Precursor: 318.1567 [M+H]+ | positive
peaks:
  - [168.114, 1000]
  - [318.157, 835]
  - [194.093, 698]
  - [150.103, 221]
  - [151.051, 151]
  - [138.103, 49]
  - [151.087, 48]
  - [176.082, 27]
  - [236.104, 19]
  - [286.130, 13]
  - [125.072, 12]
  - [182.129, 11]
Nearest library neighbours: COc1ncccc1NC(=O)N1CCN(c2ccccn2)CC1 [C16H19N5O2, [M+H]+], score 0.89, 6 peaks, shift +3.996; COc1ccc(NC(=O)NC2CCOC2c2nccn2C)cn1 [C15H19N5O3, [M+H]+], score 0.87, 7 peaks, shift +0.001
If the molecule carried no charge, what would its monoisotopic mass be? 317.1488
Formula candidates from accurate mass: C9H25Cl2N7O (-1.1 ppm), C15H19N5O3 (+2.0 ppm), C14H23NO7 (+6.2 ppm), C12H25F2NO4S (+6.9 ppm), C12H23N5O3S (-8.6 ppm); 31 CHNOPSFCl formulas within 10 ppm
Deduce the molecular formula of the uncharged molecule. C15H19N5O3
Which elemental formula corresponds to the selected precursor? C15H20N5O3+
Suggested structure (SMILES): COc1ncccc1NC(=O)NC1CCOC1c1nccn1C
Instrument: Bruker timsTOF Pro 2
CE: 20 eV
CCS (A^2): 173.8
